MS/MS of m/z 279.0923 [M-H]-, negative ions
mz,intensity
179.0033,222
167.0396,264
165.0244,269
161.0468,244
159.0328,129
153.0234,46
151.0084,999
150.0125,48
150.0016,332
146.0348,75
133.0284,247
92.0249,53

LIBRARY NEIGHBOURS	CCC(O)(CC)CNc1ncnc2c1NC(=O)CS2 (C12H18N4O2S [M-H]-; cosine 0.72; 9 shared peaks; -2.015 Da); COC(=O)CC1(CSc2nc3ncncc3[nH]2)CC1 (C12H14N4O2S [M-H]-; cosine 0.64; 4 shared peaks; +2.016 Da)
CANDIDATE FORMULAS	C12H16N4O2S (+0.6 ppm), C20H12N2 (-1.7 ppm), C9H14F2N4O4 (+4.5 ppm); 29 CHNOPSFCl formulas within 10 ppm
FORMULA	C12H16N4O2S
GROUPS	lactam; alcohol; thioether; piperidine; pyrimidine
SMILES	CC1(O)CCCN(c2ncnc3c2NC(=O)CS3)C1
INSTRUMENT	Bruker timsTOF Pro 2
COLLISION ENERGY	60 eV
CCS	160.5
